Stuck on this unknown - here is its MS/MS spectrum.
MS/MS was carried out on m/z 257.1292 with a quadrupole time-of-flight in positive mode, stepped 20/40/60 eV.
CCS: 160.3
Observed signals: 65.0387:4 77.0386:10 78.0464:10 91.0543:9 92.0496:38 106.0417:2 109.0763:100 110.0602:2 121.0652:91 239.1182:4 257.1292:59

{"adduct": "[M+H]+", "neutral_losses": "H2O (water) to 239.1182", "formula": "C15H16N2O2", "smiles": "n1ccc(C)cc1NC(=O)Cc1ccc(OC)cc1"}
